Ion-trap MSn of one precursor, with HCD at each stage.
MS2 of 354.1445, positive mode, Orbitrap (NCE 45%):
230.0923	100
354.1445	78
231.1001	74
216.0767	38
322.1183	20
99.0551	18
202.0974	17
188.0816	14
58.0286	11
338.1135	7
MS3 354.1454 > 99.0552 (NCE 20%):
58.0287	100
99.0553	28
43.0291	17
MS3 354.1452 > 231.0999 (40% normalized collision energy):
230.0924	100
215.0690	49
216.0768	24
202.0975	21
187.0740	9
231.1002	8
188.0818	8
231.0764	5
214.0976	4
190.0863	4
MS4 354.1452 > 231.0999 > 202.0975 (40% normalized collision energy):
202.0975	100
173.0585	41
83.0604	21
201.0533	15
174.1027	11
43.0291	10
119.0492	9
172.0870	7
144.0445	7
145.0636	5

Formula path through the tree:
C19H20N3O4+ -(C7H7O2)-> C12H13N3O2+ -(CHO)-> C11H12N3O+
Q: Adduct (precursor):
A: [M+H]+
Q: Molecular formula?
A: C19H19N3O4
Q: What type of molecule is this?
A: Diazines / Pyrimidines and pyrimidine derivatives
Q: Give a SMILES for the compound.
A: COc1cccc(Oc2c(C)nc(N)nc2-c2ccc(OC)cc2O)c1
